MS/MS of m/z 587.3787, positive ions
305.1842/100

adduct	[2M+Na]+
neutral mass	282.1943
formula	C15H26N2O3
instrument	Bruker timsTOF Pro 2
collision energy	60 eV
ccs	243.3
